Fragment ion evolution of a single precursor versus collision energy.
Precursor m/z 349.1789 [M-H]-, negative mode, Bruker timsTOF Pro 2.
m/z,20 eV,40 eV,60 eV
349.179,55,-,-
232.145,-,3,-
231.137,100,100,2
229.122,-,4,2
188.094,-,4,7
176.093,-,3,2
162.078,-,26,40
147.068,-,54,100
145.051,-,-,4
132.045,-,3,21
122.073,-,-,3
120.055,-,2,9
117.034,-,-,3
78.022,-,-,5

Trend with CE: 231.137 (C11H15N6-) dominant early, 147.068 (C7H7N4-) dominant late.
Fragmentation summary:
231.137 C11H15N6-; 162.078 C7H8N5-; 147.068 C7H7N4-; 132.045 C8H6NO-
Chemical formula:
C19H22N6O
Structure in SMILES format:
O=C(Cc1ccccc1)N1CCC(Nc2ccc3nnc(CC)n3n2)C1
